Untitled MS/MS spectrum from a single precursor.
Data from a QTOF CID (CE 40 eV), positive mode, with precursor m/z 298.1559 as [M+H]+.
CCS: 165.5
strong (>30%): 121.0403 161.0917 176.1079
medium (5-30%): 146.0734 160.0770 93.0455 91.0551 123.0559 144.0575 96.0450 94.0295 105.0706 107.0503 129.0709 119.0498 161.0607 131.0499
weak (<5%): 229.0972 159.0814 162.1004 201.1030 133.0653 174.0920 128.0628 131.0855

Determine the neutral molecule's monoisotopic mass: 297.1477. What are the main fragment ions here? 176.1079 C11H14NO+; 146.0734 C8H8N3+; 121.0403 C6H5N2O+. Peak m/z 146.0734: C8H8N3+. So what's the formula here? C17H19N3O2. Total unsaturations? 10. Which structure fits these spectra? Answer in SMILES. COc1ccccc1C1CCCN1C(=O)c1cncnc1C.
